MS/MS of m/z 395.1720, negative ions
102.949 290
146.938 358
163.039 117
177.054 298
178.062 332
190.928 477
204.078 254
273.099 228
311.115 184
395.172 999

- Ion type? [M-H]-
- What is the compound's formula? C21H24N4O4
- Main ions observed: 204.078 C10H10N3O2-, 178.062 C8H8N3O2-, 177.054 C8H7N3O2-
- What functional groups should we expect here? amide; benzene ring; pyrimidine
- Assigned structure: Cn1c(=O)c2cc(C(=O)NCc3ccccc3)n(CC3CCCO3)c2n(C)c1=O
- Instrument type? Orbitrap ID-X
- Energy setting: stepped or merged NCE 20/45/60
